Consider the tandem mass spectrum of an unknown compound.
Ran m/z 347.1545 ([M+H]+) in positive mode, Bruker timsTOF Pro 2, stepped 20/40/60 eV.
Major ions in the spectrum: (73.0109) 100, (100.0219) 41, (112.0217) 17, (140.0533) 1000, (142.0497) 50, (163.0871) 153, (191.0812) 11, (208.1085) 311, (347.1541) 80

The [M+H]+ assignment implies a neutral mass of 347.1545 - 1.0073 = 346.1472 Da.
Formula: C17H22N4O2S, +2.5 ppm, RDBE 9 (one of 69 candidates at 10 ppm).
Fragment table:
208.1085 C10H14N3O2+, loss of C7H9NS
163.0871 C9H11N2O+, loss of C8H12N2OS
140.0533 C7H10NS+, loss of C10H13N3O2
100.0219 C4H6NS+, loss of C13H17N3O2
Annotation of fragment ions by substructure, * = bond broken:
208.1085 *NC(=O)c1cc(N2CCOCC2)ccn1
163.0871 *c1cc(N2CCOCC2)ccn1
140.0533 *C(C)(C)c1ncc(C)s1
100.0219 *c1ncc(C)s1
We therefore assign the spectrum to Cc1cnc(C(C)(C)NC(=O)c2cc(N3CCOCC3)ccn2)s1, a compound of formula C17H22N4O2S.
